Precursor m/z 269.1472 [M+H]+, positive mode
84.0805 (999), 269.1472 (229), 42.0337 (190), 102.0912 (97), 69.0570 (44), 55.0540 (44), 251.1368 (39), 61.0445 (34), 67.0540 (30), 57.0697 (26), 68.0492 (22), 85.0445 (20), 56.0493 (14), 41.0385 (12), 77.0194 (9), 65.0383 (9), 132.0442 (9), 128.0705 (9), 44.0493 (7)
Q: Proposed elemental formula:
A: C11H19F3N2O2
Q: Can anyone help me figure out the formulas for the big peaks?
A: 102.0912 C5H12NO+; 84.0805 C5H10N+; 42.0337 C2H4N+
Q: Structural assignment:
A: CCC1(O)CN(C(=O)NC(C(C)C)C(F)(F)F)C1
Q: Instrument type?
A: Orbitrap ID-X
Q: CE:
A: NCE 20/30/60 merged
